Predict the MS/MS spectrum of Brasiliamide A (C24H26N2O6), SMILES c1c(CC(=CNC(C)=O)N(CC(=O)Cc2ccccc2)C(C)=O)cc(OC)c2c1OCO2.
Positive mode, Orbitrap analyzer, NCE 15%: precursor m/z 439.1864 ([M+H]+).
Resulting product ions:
337.131;27, 338.139;585, 379.166;31, 380.150;999, 397.176;27, 439.187;23
